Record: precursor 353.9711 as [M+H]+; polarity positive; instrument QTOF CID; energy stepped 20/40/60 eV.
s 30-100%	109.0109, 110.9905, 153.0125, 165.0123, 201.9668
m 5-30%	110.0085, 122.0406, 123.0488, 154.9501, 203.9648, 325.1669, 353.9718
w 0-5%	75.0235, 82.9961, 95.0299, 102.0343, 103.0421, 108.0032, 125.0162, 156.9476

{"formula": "C13H9BrFN3OS", "smiles": "Fc1cccc(Br)c1NCc1nnc(-c2cccs2)o1"}
